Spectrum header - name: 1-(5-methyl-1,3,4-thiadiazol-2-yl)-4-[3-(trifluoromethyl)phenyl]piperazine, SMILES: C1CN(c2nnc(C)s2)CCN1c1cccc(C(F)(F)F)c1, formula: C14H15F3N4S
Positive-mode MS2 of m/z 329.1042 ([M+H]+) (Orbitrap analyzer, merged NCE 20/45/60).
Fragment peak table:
42.0337 (4) <C2H4N+>; 74.0056 (4); 99.0008 (16) <C3H3N2S+>; 101.0165 (4) <C3H5N2S+>; 119.0727 (4);
142.0432 (47) <C5H8N3S+>; 168.0596 (6) <C7H10N3S+>; 172.0368 (6) <C8H5F3N+>; 188.0681 (18) <C9H9F3N+>; 214.0838 (4) <C11H11F3N+>;
309.0981 (7) <C14H15F2N4S+>; 329.1041 (100) <C14H16F3N4S+>
